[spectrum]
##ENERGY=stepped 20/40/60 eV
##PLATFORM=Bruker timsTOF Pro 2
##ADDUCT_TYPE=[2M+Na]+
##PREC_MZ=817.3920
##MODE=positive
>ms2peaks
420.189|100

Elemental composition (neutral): C22H27N3O4.
